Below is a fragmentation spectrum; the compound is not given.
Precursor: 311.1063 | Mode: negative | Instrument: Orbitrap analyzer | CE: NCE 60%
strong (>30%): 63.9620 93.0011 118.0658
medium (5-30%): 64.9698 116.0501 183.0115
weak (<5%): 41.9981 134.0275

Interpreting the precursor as [M-H]- gives M = 311.1063 + 1.0073, i.e. 312.1136 Da.
My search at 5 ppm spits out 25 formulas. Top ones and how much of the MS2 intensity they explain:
C9H21ClN6O2S +0.2 ppm, 63%
C8H21N6O3PS +0.7 ppm, 94%
C14H20N2O4S -2.6 ppm, 100%
With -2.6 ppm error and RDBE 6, C14H20N2O4S fits the fragments better than the alternatives.
My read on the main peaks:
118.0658 C8H8N-, loss of C6H11NO4S
116.0501 C8H6N-, loss of C6H13NO4S
93.0011 C2H5O2S-, loss of C12H14N2O2
64.9698 HO2S-, loss of C14H18N2O2
63.9620 O2S-, loss of C14H19N2O2
Each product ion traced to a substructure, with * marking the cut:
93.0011 *S(=O)(=O)CC
Structure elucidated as CCS(=O)(=O)N1CCN(C(C(=O)O)c2ccccc2)CC1; its formula is C14H20N2O4S.
